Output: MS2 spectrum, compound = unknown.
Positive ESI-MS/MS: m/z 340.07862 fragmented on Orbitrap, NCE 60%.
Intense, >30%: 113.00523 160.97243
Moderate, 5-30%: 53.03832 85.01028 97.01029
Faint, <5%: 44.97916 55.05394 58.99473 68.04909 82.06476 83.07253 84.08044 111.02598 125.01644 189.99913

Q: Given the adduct [M+H]+, what is the neutral mass? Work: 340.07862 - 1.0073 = 339.0713 Da.
Within 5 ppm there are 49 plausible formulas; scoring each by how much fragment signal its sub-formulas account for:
C14H17N3O3S2 +0.6 ppm, 100%
C11H18FN3O4S2 -2.8 ppm, 100%
C9H18ClN7OS2 +3.1 ppm, 100%
Fragment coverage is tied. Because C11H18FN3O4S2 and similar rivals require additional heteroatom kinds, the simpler C14H17N3O3S2 is chosen (+0.6 ppm; RDBE 8).
My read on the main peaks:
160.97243 C5H5O2S2+, loss of C9H13N3O
97.01029 C5H5S+, loss of C9H13N3O3S
85.01028 C4H5S+, loss of C10H13N3O3S
82.06476 C5H8N+, loss of C9H10N2O3S2
53.03832 C4H5+, loss of C10H13N3O3S2
For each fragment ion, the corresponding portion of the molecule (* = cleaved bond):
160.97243 *S(=O)(=O)c1ccc(C)s1
97.01029 *c1ccc(C)s1
85.01028 *c1ccc(*)s1
82.06476 *C1CCCN(*)C1
ID: Cc1ccc(S(=O)(=O)N2CCCC(Oc3ncccn3)C2)s1  FORMULA: C14H17N3O3S2
